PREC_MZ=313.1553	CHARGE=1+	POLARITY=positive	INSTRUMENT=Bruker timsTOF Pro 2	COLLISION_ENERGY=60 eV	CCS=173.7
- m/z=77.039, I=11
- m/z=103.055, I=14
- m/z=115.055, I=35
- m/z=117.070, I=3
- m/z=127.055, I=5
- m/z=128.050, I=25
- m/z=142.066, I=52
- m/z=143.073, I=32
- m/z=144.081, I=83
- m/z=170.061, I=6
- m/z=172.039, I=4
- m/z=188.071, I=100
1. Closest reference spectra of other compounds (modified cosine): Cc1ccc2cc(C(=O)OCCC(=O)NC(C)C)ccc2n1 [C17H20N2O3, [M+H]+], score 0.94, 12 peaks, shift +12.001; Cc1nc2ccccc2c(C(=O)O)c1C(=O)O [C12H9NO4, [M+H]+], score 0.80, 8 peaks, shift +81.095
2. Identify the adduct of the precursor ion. [M+H]+
3. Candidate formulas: C18H20N2O3 (+2.0 ppm), C14H24F3O2P (+4.6 ppm), C13H26F2N2S2 (-8.1 ppm); 37 CHNOPSFCl formulas within 10 ppm
4. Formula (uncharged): C18H20N2O3
5. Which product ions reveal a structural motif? 77.039 = phenyl
6. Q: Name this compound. (1-ethyl-5-oxopyrrolidin-3-yl)methyl 2-methylquinoline-6-carboxylate
7. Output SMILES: CCN1CC(COC(=O)c2ccc3nc(C)ccc3c2)CC1=O
